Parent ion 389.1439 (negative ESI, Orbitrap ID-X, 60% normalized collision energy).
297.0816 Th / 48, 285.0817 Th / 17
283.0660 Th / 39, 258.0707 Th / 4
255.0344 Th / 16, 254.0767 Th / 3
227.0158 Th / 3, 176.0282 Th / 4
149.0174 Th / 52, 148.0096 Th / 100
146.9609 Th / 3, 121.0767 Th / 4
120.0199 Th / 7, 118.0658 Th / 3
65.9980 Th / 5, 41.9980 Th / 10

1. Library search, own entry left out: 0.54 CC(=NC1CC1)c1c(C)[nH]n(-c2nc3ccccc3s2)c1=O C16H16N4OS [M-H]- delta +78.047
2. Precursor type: [M-H]-
3. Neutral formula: C22H22N4OS
4. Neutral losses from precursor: C7H8 (toluene) to 297.0816
5. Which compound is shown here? 2-(1,3-benzothiazol-2-yl)-4-{[(2-phenylethyl)imino]methyl}-5-propyl-1,2-dihydro-3H-pyrazol-3-one
6. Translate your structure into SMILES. CCCc1[nH]n(-c2nc3ccccc3s2)c(=O)c1C=NCCc1ccccc1
